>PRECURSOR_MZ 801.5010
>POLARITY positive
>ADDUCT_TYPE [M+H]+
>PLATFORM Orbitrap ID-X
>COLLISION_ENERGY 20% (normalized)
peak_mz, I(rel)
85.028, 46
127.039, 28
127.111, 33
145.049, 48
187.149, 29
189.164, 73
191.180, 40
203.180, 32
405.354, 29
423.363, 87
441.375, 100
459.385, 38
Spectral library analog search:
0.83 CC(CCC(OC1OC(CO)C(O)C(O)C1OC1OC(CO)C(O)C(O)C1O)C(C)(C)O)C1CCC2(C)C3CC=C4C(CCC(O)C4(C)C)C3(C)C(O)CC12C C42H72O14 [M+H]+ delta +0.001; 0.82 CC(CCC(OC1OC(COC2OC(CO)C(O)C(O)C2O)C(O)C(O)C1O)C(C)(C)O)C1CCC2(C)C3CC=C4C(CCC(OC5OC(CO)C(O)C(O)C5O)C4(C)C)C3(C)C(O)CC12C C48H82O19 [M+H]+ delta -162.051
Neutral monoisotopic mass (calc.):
800.4922
Elemental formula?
C42H72O14
Compound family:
Steroidal glycosides
Where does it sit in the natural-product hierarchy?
Terpenoids; Triterpenoids
Propose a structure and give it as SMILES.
CC(CCC(OC1OC(CO)C(O)C(O)C1O)C(C)(C)O)C1CCC2(C)C3CC=C4C(CCC(OC5OC(CO)C(O)C(O)C5O)C4(C)C)C3(C)C(O)CC12C
What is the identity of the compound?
Mogroside IIe
The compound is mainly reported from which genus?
Siraitia
